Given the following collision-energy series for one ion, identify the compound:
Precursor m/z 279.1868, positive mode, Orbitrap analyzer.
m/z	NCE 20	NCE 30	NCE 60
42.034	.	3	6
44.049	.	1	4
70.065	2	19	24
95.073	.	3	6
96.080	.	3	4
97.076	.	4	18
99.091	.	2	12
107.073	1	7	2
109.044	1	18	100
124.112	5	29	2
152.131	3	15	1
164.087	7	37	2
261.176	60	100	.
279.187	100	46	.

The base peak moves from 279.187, C16H24FN2O+, at the lowest energy to 109.044, C7H6F+, at the highest.
Q: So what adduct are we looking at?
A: [M+H]+
Q: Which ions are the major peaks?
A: 261.176 C16H22FN2+; 164.087 C10H11FN+; 152.131 C9H16N2+; 124.112 C8H14N+; 109.044 C7H6F+; 99.091 C5H11N2+; 97.076 C5H9N2+; 70.065 C4H8N+
Q: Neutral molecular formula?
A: C16H23FN2O
Q: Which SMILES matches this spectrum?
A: OC(CN1CCN(Cc2ccccc2F)CC1)C1CC1
